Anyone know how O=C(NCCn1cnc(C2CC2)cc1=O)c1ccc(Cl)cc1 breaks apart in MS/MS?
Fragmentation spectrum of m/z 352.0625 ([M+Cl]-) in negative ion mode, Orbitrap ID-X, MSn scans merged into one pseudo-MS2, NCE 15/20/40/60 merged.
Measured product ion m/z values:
m/z: 41.998 | ab: 3 | assignment: CNO-
m/z: 65.040 | ab: 10
m/z: 116.051 | ab: 14 | assignment: C8H6N-
m/z: 117.054 | ab: 10
m/z: 135.056 | ab: 100 | assignment: C7H7N2O-
m/z: 314.071 | ab: 18
m/z: 316.086 | ab: 24 | assignment: C16H15ClN3O2-
m/z: 352.064 | ab: 45
